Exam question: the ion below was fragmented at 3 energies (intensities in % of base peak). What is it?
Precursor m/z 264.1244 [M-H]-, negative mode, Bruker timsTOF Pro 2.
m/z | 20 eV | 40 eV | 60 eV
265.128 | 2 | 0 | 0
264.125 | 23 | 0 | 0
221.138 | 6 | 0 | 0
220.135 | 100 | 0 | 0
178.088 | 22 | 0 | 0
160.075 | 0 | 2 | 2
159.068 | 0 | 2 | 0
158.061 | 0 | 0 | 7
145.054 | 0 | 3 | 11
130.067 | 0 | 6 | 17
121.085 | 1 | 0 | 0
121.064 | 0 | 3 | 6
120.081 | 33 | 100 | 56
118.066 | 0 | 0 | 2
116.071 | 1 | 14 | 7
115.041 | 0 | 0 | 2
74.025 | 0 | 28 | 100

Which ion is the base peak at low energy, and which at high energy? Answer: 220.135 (C13H18NO2-) and 74.025 (C2H4NO2-), respectively.
Major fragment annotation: 220.135 C13H18NO2-, 178.088 C10H12NO2-, 145.054 C9H7NO-, 130.067 C9H8N-, 120.081 C8H10N-, 116.071 C5H10NO2-, 74.025 C2H4NO2-. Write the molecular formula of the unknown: C14H19NO4. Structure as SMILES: Cc1cc(C)c(C(=O)O)cc1NC(=O)COC(C)C.
